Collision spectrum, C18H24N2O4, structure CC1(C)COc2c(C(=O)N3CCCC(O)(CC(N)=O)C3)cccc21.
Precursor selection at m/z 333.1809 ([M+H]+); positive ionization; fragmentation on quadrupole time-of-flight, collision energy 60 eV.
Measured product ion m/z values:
major: [133.0291 [C8H5O2+] 175.0764 [C11H11O2+]]
moderate: [77.0388 [C6H5+] 91.0544 [C7H7+] 105.0337 [C7H5O+] 132.0576 [C9H8O+] 147.0447 [C9H7O2+]]
minor: [96.0810 [C6H10N+] 117.0702 [C9H9+] 119.0861 [C9H11+]]
CCS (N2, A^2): 178.9
